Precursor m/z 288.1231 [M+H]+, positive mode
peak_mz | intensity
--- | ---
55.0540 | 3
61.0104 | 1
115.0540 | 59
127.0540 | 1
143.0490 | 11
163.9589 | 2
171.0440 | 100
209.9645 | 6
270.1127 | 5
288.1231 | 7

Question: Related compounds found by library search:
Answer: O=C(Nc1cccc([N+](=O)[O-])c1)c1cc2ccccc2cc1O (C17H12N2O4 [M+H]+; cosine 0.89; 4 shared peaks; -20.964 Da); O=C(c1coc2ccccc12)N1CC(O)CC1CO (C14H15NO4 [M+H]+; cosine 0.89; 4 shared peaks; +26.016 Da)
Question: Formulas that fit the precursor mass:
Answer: C7H19FN5O4P (-0.2 ppm), C16H17NO4 (+0.2 ppm), C13H18FNO5 (-3.8 ppm), C9H14F5N5 (-3.9 ppm), C17H13N5 (-4.4 ppm); 16 CHNOPSFCl formulas within 5 ppm
Question: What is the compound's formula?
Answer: C16H17NO4
Question: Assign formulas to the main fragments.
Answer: 270.1127 C16H16NO3+; 171.0440 C11H7O2+; 143.0490 C10H7O+; 115.0540 C9H7+
Question: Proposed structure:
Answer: O=C(O)CCCCNC(=O)c1occc1-c1ccccc1
Question: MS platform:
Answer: Orbitrap ID-X
Question: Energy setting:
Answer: merged NCE 15/20/60
